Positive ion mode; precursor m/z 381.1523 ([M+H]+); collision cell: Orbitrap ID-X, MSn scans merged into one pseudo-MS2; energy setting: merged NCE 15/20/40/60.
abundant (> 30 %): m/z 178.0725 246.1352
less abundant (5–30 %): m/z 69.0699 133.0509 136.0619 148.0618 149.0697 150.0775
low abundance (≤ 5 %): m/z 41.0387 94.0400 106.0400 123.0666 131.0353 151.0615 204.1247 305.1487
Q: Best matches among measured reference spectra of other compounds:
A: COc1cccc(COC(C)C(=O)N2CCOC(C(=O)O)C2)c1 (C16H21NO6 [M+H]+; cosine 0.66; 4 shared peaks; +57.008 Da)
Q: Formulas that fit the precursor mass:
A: C15H20N6O6 (+1.6 ppm), C18H19F3N4O2 (-2.6 ppm), C17H25N4O2PS (+3.8 ppm), C14H15F3N10 (+4.5 ppm); 57 CHNOPSFCl formulas within 5 ppm
Q: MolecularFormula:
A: C15H20N6O6
Q: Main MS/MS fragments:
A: 246.1352 C12H16N5O+; 178.0725 C7H8N5O+; 150.0775 C6H8N5+; 149.0697 C6H7N5+; 148.0618 C6H6N5+; 136.0619 C5H6N5+; 133.0509 C6H5N4+; 69.0699 C5H9+
Q: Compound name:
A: Trabodenoson
Q: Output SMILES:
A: O=[N+]([O-])OCC1OC(n2cnc3c(NC4CCCC4)ncnc32)C(O)C1O
